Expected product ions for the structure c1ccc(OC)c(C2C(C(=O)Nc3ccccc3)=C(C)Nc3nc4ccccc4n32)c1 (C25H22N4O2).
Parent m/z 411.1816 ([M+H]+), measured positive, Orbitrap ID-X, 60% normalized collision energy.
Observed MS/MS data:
- MEDIUM, 5-30%: 248.0381, 185.0599 [C12H9O2+], 184.0871 [C11H10N3+], 160.0505, 158.0711, 118.0650 [C8H8N+]
- LARGE, >30%: 212.0820 [C12H10N3O+]
